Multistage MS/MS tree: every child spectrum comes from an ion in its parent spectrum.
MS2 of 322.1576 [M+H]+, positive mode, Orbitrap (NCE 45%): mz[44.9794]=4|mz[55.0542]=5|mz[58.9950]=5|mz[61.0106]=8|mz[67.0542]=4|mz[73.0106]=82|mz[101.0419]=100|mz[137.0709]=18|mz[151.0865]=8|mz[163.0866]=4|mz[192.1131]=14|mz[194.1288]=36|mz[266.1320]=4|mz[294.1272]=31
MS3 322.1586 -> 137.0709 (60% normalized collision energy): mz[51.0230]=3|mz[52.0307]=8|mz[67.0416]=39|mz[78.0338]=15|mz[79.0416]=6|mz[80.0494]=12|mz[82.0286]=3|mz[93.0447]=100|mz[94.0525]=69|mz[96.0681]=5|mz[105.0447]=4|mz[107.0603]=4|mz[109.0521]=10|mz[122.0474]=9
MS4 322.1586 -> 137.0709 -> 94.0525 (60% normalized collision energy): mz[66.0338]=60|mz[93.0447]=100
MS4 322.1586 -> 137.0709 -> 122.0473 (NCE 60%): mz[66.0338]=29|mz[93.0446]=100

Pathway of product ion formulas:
C16H24N3O2S+ -(C9H15NOS)-> C7H9N2O+ -(C2H3O)-> C5H6N2+
C16H24N3O2S+ -(C9H15NOS)-> C7H9N2O+ -(CH3)-> C6H6N2O+
Neutral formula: C16H23N3O2S
Enter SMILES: N1(C(=O)C2(SC)CCC2)CCN(c2cncc(OC)c2)CC1
